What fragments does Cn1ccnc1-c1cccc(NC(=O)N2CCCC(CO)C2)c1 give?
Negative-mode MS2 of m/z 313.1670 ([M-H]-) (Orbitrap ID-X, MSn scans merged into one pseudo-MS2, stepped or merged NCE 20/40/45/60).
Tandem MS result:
83.0501|0.19 C5H7O-
112.0764|0.22 C6H10NO-
130.0537|0.10 C8H6N2-
157.0645|0.20 C9H7N3-
170.0723|0.82 C10H8N3-
172.0880|0.50 C10H10N3-
198.0672|0.64 C11H8N3O-
313.1663|1.00 C17H21N4O2-
